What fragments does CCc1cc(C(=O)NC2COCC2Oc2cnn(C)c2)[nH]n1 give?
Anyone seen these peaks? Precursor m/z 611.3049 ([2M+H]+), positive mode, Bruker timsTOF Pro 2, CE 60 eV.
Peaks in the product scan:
111.0545 = 29% C5H7N2O+
123.0557 = 100% C6H7N2O+
125.0715 = 22% C6H9N2O+
141.0669 = 20% C6H9N2O2+
166.1005 = 25%
167.0827 = 52% C8H11N2O2+
184.1084 = 22% C8H14N3O2+
306.1574 = 32% C14H20N5O3+
